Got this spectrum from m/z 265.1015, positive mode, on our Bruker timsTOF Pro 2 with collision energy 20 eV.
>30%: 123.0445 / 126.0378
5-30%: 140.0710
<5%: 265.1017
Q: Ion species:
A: [M+H]+
Q: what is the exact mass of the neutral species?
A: 264.0932
Q: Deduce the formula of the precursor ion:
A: C13H17N2O2S+
Q: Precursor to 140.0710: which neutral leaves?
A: C6H7NS
Q: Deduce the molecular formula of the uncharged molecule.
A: C13H16N2O2S
Q: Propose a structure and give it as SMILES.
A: Cc1coc(C)c1C(=O)NC(C)(C)c1nccs1
